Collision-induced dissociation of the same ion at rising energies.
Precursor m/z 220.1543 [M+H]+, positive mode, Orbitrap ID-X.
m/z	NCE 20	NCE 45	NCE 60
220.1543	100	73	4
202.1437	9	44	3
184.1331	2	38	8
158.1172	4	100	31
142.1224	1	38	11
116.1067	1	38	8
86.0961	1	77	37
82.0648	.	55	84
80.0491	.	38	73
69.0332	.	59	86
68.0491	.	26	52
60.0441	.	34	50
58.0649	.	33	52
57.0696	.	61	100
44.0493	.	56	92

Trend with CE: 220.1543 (C10H22NO4+) dominant early, 57.0696 (C4H9+) dominant late.
{"fragments": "202.1437 C10H20NO3+; 184.1331 C10H18NO2+; 158.1172 C8H16NO2+; 142.1224 C8H16NO+; 116.1067 C6H14NO+; 86.0961 C5H12N+; 82.0648 C5H8N+; 80.0491 C5H6N+", "formula": "C10H21NO4", "smiles": "CCCCN1CC(O)C(O)C(O)C1CO", "name": "Miglustat"}
